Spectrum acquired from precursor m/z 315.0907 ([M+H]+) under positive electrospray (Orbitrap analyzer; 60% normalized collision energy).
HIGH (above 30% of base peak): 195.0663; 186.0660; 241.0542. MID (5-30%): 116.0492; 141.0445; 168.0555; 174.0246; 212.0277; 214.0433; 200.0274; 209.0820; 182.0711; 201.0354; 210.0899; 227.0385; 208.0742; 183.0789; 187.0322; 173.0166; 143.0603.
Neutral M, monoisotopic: 314.0837
Determine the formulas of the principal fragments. 241.0542 C12H9N4S+; 227.0385 C11H7N4S+; 212.0277 C11H6N3S+; 195.0663 C11H7N4+
Formula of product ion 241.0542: C12H9N4S+
Suggest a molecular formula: C15H14N4O2S
RDBE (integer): 11
Identify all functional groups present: ester; thioether; benzene ring; pyrazole; pyrimidine
Deduced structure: CCOC(=O)CSc1ncnc2c1cnn2-c1ccccc1
